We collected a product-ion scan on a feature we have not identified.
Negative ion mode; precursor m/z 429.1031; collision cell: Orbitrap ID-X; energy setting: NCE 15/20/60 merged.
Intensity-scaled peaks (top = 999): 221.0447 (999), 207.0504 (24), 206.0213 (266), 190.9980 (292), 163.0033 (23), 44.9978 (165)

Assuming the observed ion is [M+HCOO]-, M is 429.1031 - 44.9982 = 384.1049 Da.
Formula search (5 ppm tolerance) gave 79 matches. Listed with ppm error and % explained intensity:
C16H15F3N4O4 +0.9 ppm, 100%
C11H13FN10O5 -1.4 ppm, 100%
C14H12N10O4 +1.6 ppm, 100%
C18H21FO6S +1.6 ppm, 100%
C17H20O10 -2.0 ppm, 100%
Coverage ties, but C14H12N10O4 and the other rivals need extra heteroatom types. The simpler C17H20O10 is right (-2.0 ppm; RDBE 8).
Breaking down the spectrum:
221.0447 C11H9O5-, loss of C7H12O7
206.0213 C10H6O5-, loss of C8H15O7
44.9978 CHO2-, loss of C17H20O10
Observed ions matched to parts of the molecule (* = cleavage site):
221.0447 *Oc1c(OC)cc2ccc(=O)oc2c1OC
Biosynthetic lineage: Shikimates and Phenylpropanoids / Coumarins
Known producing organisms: Eleutherococcus senticosus, Salsola laricifolia, Artemisia minor
The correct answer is Calycanthoside, C17H20O10, SMILES OC1C(CO)OC(Oc2c(OC)cc3ccc(=O)oc3c2OC)C(O)C1O.
